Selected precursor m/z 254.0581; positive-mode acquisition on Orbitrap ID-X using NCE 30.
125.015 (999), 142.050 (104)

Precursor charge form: [M+H]+. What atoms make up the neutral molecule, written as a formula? C12H12ClNO3. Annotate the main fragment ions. 142.050 C6H8NO3+, 125.015 C7H6Cl+. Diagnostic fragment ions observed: 125.015 = chlorobenzyl. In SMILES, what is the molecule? O=C(O)C1CC(=O)N(Cc2ccc(Cl)cc2)C1.
